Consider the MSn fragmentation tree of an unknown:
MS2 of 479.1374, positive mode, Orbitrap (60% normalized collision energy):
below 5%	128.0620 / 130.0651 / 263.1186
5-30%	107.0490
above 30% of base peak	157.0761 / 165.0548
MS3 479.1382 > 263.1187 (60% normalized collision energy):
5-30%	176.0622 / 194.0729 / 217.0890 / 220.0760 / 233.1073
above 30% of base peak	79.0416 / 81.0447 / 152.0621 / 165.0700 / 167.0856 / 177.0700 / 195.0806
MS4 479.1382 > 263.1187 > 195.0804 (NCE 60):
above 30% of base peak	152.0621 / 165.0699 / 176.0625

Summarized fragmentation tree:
C24H23N4O5S+ -(C7H8N2O4S)-> C17H15N2O+
Question: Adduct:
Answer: [M+H]+
Question: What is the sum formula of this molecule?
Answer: C24H22N4O5S
Question: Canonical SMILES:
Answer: O=C(O)COc1cccc(CN(Cc2ccc(-n3cccn3)cc2)S(=O)(=O)c2cccnc2)c1
Question: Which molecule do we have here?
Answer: Taprenepag
